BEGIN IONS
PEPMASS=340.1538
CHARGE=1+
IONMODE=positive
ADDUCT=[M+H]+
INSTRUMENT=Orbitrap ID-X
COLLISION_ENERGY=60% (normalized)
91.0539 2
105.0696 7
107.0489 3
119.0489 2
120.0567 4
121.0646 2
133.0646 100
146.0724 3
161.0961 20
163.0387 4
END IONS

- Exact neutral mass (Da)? 339.1471
- Molecular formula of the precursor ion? C20H22NO4+
- Product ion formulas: 163.0387 C9H7O3+, 161.0961 C11H13O+, 133.0646 C9H9O+, 120.0567 C8H8O+, 105.0696 C8H9+
- Suggest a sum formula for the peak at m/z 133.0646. C9H9O+
- Neutral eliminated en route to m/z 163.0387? C11H15NO
- Which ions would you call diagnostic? 107.0489 = hydroxybenzyl; 91.0539 = benzyl/tropylium
- What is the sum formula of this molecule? C20H21NO4
- RDBE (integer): 11
- Structural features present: ester; amide; methoxy; benzene ring
- Which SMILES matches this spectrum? COC(=O)c1ccc(C(=O)NC(C)Cc2ccc3c(c2)CCO3)cc1
